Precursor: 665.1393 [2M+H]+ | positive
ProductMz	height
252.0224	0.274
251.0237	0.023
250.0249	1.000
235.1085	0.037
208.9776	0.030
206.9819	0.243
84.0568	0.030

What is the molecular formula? C13H12ClF3N4O. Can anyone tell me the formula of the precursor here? C26H25Cl2F6N8O2+. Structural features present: amide; benzene ring; trifluoromethyl; aryl chloride. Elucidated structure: Cc1nncn1CCNC(=O)c1cc(Cl)cc(C(F)(F)F)c1. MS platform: Bruker timsTOF Pro 2. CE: 60 eV. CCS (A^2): 226.6.
